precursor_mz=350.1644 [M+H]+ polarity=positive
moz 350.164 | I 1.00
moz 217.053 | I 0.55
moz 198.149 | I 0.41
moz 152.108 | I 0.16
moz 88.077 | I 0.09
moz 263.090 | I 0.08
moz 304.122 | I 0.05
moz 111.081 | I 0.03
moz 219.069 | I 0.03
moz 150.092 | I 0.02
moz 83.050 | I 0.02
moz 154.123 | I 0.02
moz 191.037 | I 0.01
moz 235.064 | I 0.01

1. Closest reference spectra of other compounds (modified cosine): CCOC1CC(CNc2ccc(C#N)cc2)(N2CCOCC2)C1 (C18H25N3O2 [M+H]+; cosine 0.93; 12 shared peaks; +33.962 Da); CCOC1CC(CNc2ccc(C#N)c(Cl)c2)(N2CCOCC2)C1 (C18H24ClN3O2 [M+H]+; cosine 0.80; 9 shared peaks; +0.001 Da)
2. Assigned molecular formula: C18H24ClN3O2
3. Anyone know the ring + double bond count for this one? 8
4. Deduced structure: c1c(Cl)ccc(C#N)c1NCC1(N2CCOCC2)CC(OCC)C1
5. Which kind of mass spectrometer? Bruker timsTOF Pro 2
6. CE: 20 eV
7. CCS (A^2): 183.8
